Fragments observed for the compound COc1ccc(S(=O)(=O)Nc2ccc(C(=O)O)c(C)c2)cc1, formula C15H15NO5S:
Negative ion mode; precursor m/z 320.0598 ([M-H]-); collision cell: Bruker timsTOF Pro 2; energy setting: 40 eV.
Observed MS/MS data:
106.043 [6%] C7H6O-, 106.067 [2%] C7H8N-, 108.023 [6%], 155.988 [2%] C6H4O3S-, 157.066 [8%], 170.074 [5%], 196.077 [15%], 197.085 [100%], 261.047 [33%] C13H11NO3S-, 276.070 [11%] C14H14NO3S-, 320.059 [2%] C15H14NO5S-
Collision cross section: 175.2
